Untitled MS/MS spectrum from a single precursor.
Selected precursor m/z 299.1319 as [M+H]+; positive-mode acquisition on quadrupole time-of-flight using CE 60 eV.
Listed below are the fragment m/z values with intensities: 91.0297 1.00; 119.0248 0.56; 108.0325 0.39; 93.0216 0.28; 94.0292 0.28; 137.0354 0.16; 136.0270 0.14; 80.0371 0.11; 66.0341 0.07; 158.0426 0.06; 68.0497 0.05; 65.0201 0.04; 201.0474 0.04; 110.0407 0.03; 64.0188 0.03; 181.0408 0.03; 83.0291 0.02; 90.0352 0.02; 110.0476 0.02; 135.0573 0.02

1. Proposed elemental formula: C13H16F2N4O2
2. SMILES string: CC(CC#N)N(C)C(=O)Nc1cccc(OCC(F)F)n1
3. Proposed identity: 3-(1-cyanopropan-2-yl)-1-[6-(2,2-difluoroethoxy)pyridin-2-yl]-3-methylurea
